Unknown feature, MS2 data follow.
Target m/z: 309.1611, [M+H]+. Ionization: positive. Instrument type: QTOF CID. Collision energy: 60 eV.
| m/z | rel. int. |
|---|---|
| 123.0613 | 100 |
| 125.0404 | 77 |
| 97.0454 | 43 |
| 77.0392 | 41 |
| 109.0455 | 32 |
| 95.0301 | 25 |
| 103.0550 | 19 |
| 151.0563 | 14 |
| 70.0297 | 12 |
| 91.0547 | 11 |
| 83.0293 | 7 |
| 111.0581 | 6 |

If [M+H]+ is correct, the neutral compound is 309.1611 - 1.0073 = 308.1538 Da.
Formula: C16H21FN2O3, +0.7 ppm, RDBE 7 (one of 26 candidates at 10 ppm).
Reading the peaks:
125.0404 C7H6FO+, loss of C9H16N2O2
123.0613 C8H8F+, loss of C8H14N2O3
109.0455 C7H6F+, loss of C9H16N2O3; fluorobenzyl
97.0454 C6H6F+, loss of C10H16N2O3
95.0301 C6H4F+, loss of C10H18N2O3
Substructure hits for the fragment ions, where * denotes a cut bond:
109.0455 *Cc1ccc(F)cc1*
97.0454 *c1ccc(F)cc1*
95.0301 *c1ccc(F)cc1*
Compound: C1c2ccc(F)cc2OCCN1C(=O)NC1COCC1(C)C; Formula: C16H21FN2O3
